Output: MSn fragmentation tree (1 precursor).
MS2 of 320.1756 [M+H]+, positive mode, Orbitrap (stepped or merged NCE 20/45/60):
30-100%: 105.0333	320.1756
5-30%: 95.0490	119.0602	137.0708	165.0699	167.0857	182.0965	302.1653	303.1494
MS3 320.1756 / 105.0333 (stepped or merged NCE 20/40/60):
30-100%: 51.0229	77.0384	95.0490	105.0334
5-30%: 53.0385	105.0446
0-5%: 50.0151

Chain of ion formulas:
C20H22N3O+, minus C13H17N3 gives C7H5O+
{"formula": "C20H21N3O", "smiles": "c1ccc2c(c1)C(NNC(=O)c1ccccc1)=NC1(CCCC1)C2"}
